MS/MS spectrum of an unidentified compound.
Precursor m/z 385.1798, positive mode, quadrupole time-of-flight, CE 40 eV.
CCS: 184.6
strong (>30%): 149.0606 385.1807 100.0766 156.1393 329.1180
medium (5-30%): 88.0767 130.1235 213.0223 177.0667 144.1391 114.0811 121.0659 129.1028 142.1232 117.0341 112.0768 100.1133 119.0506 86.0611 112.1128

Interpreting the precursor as [M+H]+ gives M = 385.1798 - 1.0073, i.e. 384.1725 Da.
formula_candidates=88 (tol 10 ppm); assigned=C18H28N2O5S; error=+1.6 ppm; rdbe=6
Breaking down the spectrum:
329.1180 C14H21N2O5S+, loss of butene (C4H8)
213.0223 C9H9O4S+, loss of C9H20N2O
156.1393 C9H18NO+, loss of C9H11NO4S
149.0606 C9H9O2+, loss of C9H20N2O3S
144.1391 C8H18NO+, loss of C10H11NO4S
130.1235 C7H16NO+, loss of C11H13NO4S
114.0811 C5H10N2O+, loss of C13H19O4S
100.0766 C5H10NO+, loss of C13H19NO4S; methylene-morpholinium
88.0767 C4H10NO+, loss of C14H19NO4S
So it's COC(=O)c1ccc(C)c(S(=O)(=O)NCC2CN(CC(C)C)CCO2)c1, which fits C18H28N2O5S.
